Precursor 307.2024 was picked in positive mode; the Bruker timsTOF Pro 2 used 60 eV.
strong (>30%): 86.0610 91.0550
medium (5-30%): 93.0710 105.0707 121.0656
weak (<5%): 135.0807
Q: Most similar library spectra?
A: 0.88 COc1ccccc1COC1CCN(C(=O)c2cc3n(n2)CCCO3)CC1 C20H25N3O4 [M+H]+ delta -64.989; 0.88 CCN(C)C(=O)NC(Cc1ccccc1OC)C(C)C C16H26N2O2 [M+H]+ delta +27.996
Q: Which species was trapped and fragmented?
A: [M+H]+
Q: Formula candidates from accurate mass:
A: C10H26N8OS (+0.3 ppm), C17H26N2O3 (+2.6 ppm), C16H31ClO3 (-3.4 ppm), C15H23FN6 (-5.6 ppm); 14 CHNOPSFCl formulas within 10 ppm
Q: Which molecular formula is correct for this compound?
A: C17H26N2O3
Q: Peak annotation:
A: 121.0656 C8H9O+, 105.0707 C8H9+, 93.0710 C7H9+, 91.0550 C7H7+, 86.0610 C4H8NO+
Q: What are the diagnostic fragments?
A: 91.0550 = benzyl/tropylium
Q: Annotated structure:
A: COc1ccccc1CC(C)(C)CNC(=O)C1COCCN1
